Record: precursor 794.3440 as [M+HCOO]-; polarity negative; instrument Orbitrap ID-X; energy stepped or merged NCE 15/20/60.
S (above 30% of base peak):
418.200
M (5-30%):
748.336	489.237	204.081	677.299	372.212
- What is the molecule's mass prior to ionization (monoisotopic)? 749.3458
- Chemical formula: C39H51N5O8S
- Composition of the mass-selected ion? C40H52N5O10S-
- Propose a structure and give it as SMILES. O=C(CCCCC1SCC2NC(=O)NC21)NCCOCCOCCOCCOCCC(=O)NCCC(=O)N1Cc2ccccc2C#Cc2ccccc21
- Name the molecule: DBCO-PEG4-Biotin
